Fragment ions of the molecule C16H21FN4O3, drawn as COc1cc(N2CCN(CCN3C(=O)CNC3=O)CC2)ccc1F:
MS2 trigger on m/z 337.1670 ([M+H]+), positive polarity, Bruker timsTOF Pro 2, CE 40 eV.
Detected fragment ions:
337.168 19
211.124 8
208.101 25
194.099 4
180.083 3
170.093 23
168.083 38
153.059 8
137.065 24
136.057 4
127.051 100
99.056 48
